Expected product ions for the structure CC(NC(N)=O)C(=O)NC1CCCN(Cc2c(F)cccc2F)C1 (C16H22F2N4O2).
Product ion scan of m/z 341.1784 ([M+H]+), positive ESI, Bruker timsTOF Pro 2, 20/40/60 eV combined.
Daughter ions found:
DOMINANT | 127.036 [C7H5F2+] / 210.109 [C12H14F2N+] / 298.173 [C15H22F2N3O+] / 341.179 [C16H23F2N4O2+]
INTERMEDIATE | 227.136 [C12H17F2N2+] / 324.152 [C16H20F2N3O2+]
MINOR | 84.081 [C5H10N+] / 101.020 / 112.076 [C6H10NO+] / 237.120 [C13H15F2N2+]
Ion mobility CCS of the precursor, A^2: 179.3
